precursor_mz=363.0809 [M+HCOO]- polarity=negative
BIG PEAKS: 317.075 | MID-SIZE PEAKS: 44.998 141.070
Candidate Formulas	C19H14N2OS (0.0 ppm), C9H19ClN2O8 (-0.9 ppm), C9H20FN2O5PS (+3.9 ppm), C12H11FN8S (+4.9 ppm); 36 CHNOPSFCl formulas within 5 ppm
Formula	C19H14N2OS
Fragments	317.075 C19H13N2OS-
Neutral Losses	CH2O2 (formic acid from the adduct) to 317.075
Groups	amide, benzene ring, thiazole
Smiles	O=C(Cc1cccc2ccccc12)Nc1ccc2scnc2c1
Instrument	Orbitrap ID-X
Collision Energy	15% (normalized)
